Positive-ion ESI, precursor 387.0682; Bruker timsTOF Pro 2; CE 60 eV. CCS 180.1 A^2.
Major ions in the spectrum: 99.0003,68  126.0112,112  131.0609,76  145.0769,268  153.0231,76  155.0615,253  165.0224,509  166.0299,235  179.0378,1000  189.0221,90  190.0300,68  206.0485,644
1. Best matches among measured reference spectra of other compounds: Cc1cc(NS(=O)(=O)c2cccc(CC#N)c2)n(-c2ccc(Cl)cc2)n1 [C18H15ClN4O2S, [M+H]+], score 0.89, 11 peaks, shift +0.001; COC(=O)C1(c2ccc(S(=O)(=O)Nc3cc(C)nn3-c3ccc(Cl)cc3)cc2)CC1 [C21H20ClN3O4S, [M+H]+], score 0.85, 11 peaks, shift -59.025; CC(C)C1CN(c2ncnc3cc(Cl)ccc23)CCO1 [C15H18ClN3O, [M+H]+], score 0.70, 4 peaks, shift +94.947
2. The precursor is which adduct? [M+H]+
3. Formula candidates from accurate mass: C18H15ClN4O2S (+1.3 ppm), C14H13F2N4O5P (+4.6 ppm), C17H4F2N10 (+5.4 ppm); 214 CHNOPSFCl formulas within 10 ppm
4. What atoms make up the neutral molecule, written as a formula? C18H15ClN4O2S
5. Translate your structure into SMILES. Cc1cc(NS(=O)(=O)c2cccc(CC#N)c2)n(-c2cccc(Cl)c2)n1
